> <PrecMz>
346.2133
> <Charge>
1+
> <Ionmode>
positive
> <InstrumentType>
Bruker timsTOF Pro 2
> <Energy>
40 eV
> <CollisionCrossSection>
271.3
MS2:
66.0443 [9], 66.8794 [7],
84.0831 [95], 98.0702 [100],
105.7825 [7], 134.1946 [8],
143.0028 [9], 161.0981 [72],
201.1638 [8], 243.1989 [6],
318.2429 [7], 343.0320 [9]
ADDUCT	[M+H]+
CANDIDATE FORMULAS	C12H27N9OS (+0.3 ppm), C10H29FN7O3P (+1.9 ppm), C19H27N3O3 (+2.3 ppm), C14H28ClN7O (+4.7 ppm), C12H24FN9O2 (+6.7 ppm); 26 CHNOPSFCl formulas within 10 ppm
FORMULA	C19H27N3O3
RDBE	8
SMILES	C1CN(C(=O)NC2CC(c3cccc(OC)c3)C2)CCC1NC(C)=O
